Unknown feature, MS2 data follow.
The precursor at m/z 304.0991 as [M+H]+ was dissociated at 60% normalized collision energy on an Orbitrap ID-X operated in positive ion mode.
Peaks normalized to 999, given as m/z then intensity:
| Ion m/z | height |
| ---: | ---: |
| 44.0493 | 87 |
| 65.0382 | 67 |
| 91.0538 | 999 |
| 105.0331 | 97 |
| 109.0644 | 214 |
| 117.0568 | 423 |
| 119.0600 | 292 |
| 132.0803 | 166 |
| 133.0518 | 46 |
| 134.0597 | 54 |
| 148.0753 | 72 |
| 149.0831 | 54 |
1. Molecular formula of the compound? C16H17NO3S
2. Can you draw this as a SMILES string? Cc1ccc(S(=O)(=O)N(C)CC(=O)c2ccccc2)cc1
